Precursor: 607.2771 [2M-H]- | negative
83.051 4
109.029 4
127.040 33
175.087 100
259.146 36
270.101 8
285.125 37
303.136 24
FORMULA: C16H20N2O4
FRAGMENTS: 303.136 C16H19N2O4-, 285.125 C16H17N2O3-, 259.146 C15H19N2O2-, 175.087 C10H11N2O-, 127.040 C6H7O3-, 109.029 C6H5O2-, 83.051 C5H7O-
SMILES: CC(C)(CC(=O)Nc1cccc(N2CCCC2=O)c1)C(=O)O
INSTRUMENT: Bruker timsTOF Pro 2
COLLISION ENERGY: 60 eV
CCS: 231.5
